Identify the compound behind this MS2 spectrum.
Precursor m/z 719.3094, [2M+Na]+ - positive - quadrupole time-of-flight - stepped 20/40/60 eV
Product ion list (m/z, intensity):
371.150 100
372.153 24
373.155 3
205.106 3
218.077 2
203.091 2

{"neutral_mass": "348.1598", "precursor_ion": "C34H42F2N8NaO6+", "fragments": "205.106 C8H14N4NaO+", "formula": "C17H21FN4O3", "rdbe": "9", "groups": "amide, benzene ring, aryl fluoride", "smiles": "Cc1ccc(F)c(OCC(=O)N(C)CC2OCCC2c2ncn[nH]2)c1", "name": "2-(2-fluoro-5-methylphenoxy)-N-methyl-N-{[(2S,3S)-3-(1H-1,2,4-triazol-5-yl)oxolan-2-yl]methyl}acetamide"}
